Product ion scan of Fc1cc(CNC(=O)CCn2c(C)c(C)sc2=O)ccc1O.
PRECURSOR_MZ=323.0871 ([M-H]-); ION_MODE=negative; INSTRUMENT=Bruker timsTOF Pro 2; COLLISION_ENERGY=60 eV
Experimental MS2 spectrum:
- m/z 85.0122, Int. 0.03
- m/z 102.0375, Int. 0.49
- m/z 113.0378, Int. 0.05
- m/z 115.0222, Int. 0.10
- m/z 128.0176, Int. 1.00
- m/z 156.0476, Int. 0.03
CCS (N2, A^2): 168.8
